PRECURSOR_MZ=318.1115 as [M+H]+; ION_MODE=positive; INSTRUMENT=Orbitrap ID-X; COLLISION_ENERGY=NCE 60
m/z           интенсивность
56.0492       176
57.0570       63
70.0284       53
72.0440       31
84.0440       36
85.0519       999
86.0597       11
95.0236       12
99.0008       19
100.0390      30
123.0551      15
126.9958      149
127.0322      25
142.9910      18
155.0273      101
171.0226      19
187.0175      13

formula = C12H19N3O5S
smiles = O=C(OCC)c1cn(CC)nc1S(=O)(=O)N1CCOCC1
